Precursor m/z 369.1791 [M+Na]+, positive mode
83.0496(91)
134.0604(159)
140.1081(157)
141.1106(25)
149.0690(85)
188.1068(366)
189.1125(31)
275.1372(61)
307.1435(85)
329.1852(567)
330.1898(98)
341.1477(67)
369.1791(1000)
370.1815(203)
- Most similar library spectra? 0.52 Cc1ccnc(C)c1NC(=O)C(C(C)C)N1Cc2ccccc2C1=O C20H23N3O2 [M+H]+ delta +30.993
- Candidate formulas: C19H26N2O4 (+1.8 ppm), C17H31FN2S2 (-4.0 ppm), C9H25ClF2N10 (-6.2 ppm), C12H23FN8O3 (+6.3 ppm), C17H25F3N2O2 (+8.9 ppm); 38 CHNOPSFCl formulas within 10 ppm
- What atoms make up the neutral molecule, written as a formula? C19H26N2O4
- List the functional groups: amide, methoxy, benzene ring, pyrrolidine
- Structure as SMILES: CNC(=O)C1(COC)CCCN1C(=O)c1ccc(OC2CCC2)cc1
- Instrument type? Bruker timsTOF Pro 2
- Collision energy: 40 eV
- Collision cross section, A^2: 194.1
